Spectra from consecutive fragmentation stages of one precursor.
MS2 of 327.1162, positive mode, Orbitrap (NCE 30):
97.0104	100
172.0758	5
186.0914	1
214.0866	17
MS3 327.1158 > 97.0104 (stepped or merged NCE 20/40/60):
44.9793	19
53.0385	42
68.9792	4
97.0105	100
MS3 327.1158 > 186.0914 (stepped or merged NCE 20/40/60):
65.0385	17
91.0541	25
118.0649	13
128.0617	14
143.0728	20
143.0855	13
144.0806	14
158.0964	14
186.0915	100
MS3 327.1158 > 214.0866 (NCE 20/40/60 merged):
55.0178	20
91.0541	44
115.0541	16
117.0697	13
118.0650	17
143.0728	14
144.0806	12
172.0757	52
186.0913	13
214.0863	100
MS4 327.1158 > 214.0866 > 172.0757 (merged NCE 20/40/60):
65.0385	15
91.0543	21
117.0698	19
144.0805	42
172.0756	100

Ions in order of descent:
C18H19N2O2S+ -(C13H14N2O2)-> C5H5S+
C18H19N2O2S+ -(C6H7NOS)-> C12H12NO+
C18H19N2O2S+ -(C5H7NS)-> C13H12NO2+ -(C2H2O)-> C11H10NO+
- Which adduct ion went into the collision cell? [M+H]+
- Proposed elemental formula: C18H18N2O2S
- Give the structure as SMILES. Cc1ccc(-c2nocc2CCC(=O)NCc2cccs2)cc1
- What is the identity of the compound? 3-[3-(4-METHYLPHENYL)-1,2-OXAZOL-4-YL]-N-[(THIOPHEN-2-YL)METHYL]PROPANAMIDE
